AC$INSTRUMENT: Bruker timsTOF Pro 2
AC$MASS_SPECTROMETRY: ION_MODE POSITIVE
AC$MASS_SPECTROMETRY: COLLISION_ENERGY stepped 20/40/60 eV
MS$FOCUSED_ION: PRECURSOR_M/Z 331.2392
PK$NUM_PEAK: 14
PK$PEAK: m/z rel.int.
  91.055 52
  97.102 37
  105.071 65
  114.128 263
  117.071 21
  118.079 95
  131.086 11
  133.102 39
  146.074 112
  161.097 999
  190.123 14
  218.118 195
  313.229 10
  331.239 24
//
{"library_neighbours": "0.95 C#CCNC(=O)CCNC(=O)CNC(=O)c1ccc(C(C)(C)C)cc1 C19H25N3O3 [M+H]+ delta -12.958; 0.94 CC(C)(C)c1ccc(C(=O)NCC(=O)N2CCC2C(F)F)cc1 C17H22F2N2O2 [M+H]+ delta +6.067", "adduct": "[M+H]+", "neutral_mass": "330.2307", "formula": "C20H30N2O2", "fragments": "218.118 C13H16NO2+, 161.097 C11H13O+, 146.074 C10H10O+, 133.102 C10H13+, 118.079 C9H10+, 114.128 C7H16N+, 97.102 C7H13+", "smiles": "CC1CCC(NC(=O)CNC(=O)c2ccc(C(C)(C)C)cc2)CC1"}
